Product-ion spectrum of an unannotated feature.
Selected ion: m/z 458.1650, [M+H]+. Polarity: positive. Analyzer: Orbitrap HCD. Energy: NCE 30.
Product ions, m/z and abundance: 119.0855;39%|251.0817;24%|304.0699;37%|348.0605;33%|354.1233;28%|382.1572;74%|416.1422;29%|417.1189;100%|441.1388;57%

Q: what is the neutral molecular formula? C25H23N5O2S
In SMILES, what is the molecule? Cn1cc(C2=C(c3cn(CCCSC(=N)N)c4ccccc34)C(=O)NC2=O)c2ccccc21
Molecule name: bisindolylmaleimide IX
